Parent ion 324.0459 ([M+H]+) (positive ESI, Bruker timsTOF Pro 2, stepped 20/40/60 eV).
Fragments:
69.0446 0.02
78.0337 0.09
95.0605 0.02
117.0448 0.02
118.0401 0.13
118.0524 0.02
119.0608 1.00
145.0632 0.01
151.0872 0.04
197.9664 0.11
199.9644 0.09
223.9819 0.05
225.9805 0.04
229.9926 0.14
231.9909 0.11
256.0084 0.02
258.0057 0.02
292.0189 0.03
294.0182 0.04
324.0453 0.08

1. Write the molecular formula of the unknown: C12H14BrN5O
2. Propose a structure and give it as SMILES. COC1CC(c2ncc[nH]2)N(c2ncncc2Br)C1
